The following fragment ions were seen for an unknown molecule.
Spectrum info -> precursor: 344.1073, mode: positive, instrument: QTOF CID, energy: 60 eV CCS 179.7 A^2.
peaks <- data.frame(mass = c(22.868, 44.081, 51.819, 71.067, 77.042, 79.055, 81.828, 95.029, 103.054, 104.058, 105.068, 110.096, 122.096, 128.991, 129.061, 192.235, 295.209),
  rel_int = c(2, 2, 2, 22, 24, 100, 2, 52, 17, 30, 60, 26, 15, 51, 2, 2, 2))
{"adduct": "[M+H]+", "formula": "C16H19ClFNO4", "smiles": "c1c(OCC(=O)NC2CC(O)C23CCOCC3)ccc(Cl)c1F"}
